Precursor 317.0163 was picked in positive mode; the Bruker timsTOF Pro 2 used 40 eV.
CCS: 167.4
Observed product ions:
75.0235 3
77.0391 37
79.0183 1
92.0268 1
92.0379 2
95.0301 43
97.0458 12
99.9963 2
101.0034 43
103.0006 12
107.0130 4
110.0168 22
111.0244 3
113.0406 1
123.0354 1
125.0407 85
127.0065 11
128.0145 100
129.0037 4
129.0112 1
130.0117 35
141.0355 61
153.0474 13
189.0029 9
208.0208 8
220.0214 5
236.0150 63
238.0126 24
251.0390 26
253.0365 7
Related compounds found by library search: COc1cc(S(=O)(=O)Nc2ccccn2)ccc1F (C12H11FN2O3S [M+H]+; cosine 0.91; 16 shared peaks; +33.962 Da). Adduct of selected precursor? [M+H]+. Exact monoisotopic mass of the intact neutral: 316.0085. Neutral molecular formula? C12H10ClFN2O3S. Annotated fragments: 189.0029 C7H6FO3S+, 125.0407 C7H6FO+, 97.0458 C6H6F+, 95.0301 C6H4F+, 77.0391 C6H5+. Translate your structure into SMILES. COc1cc(S(=O)(=O)Nc2ccc(Cl)cn2)ccc1F.
